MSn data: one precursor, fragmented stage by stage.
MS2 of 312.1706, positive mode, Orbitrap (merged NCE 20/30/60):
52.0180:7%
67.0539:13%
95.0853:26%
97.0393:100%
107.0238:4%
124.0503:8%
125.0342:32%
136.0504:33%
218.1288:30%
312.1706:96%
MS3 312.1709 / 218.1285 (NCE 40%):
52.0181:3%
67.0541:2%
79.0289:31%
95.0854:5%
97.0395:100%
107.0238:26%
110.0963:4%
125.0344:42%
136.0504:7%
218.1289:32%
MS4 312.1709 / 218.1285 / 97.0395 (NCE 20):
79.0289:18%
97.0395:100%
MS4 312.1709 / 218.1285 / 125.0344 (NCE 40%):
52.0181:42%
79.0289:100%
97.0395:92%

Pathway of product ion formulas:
C18H22N3O2+, minus C6H6O gives C12H16N3O+
{"adduct": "[M+H]+", "formula": "C18H21N3O2", "smiles": "O=C(c1cnccn1)N1CCC(CCOc2ccccc2)CC1", "name": "2-[4-(2-PHENOXYETHYL)PIPERIDINE-1-CARBONYL]PYRAZINE"}
